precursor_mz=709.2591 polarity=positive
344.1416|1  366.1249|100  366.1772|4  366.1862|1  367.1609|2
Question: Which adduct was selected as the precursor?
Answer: [2M+Na]+
Question: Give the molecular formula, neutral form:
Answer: C18H21N3O2S
Question: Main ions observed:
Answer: 366.1249 C18H21N3NaO2S+
Question: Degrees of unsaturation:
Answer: 10
Question: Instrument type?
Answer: Bruker timsTOF Pro 2
Question: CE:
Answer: stepped 20/40/60 eV
Question: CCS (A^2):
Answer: 259.9
